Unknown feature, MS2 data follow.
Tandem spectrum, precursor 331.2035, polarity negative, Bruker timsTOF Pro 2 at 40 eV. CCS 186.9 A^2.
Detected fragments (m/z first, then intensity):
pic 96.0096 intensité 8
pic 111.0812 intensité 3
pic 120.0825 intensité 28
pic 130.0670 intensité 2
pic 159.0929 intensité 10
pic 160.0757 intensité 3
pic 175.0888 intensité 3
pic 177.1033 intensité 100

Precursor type [M-H]-; M(neutral) = 331.2035 + 1.0073 = 332.2108 Da.
Against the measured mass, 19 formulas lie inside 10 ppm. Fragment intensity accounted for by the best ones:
C19H28N2O3 +2.4 ppm, 100%
C9H26F2N8O3 +3.6 ppm, 88%
C17H25FN6 -5.1 ppm, 93%
C13H29N6O2P +5.5 ppm, 93%
C12H25FN8O2 +7.0 ppm, 93%
Unlike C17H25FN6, C19H28N2O3 can explain m/z 96.0096, namely as C4H2NO2-.
Taking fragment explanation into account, C19H28N2O3 ranks highest (+2.4 ppm; RDBE 7).
Sub-formulas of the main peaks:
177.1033 C10H13N2O-, loss of C9H14O2
159.0929 C10H11N2-, loss of C9H16O3
120.0825 C8H10N-, loss of C11H17NO3
111.0812 C7H11O-, loss of C12H16N2O2
96.0096 C4H2NO2-, loss of C15H25NO
Conclusion: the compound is CCc1ccccc1NC(=O)CNC(=O)COC1CCCCC1C, formula C19H28N2O3.
Mirror-image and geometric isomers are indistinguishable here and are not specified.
